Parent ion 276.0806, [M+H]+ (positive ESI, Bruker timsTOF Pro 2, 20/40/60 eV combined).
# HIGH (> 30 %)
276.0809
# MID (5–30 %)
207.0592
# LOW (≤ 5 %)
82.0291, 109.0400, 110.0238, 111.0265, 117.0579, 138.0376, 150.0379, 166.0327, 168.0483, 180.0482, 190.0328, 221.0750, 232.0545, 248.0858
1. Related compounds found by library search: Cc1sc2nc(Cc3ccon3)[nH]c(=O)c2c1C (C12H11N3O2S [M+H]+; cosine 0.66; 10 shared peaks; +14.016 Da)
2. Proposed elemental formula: C13H13N3O2S
3. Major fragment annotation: 207.0592 C10H11N2OS+
4. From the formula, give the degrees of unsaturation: 9
5. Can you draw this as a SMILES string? CC(C)c1csc2nc(Cc3ccon3)[nH]c(=O)c12
